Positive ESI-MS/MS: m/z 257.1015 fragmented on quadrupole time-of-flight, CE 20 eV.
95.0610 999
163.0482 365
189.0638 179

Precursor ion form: [M+H]+. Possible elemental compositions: C11H11F3N4 (+2.5 ppm), C8H18ClFN4S (+6.8 ppm), C8H12N6O4 (+8.7 ppm); 19 CHNOPSFCl formulas within 10 ppm. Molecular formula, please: C11H11F3N4. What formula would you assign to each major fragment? 189.0638 C8H8F3N2+; 163.0482 C6H6F3N2+; 95.0610 C5H7N2+. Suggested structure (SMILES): CC(Nc1ccc(C(F)(F)F)cn1)c1cn[nH]c1.
